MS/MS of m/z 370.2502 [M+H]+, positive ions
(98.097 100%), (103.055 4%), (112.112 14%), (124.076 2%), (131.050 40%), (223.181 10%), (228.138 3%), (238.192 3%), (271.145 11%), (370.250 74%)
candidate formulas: C13H33FN7O2P (+3.2 ppm), C22H31N3O2 (+3.5 ppm), C17H31F4N3O (+7.0 ppm), C16H36FN3O3S (-8.7 ppm); 31 CHNOPSFCl formulas within 10 ppm
formula: C22H31N3O2
fragments: 271.145 C16H19N2O2+, 223.181 C13H23N2O+, 131.050 C9H7O+, 112.112 C7H14N+, 103.055 C8H7+, 98.097 C6H12N+
smiles: o1cc(CNC(=O)N2CCC(CN3CCCCCC3)CC2)c2ccccc12
instrument: Bruker timsTOF Pro 2
collision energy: 20/40/60 eV combined
ccs: 182.2
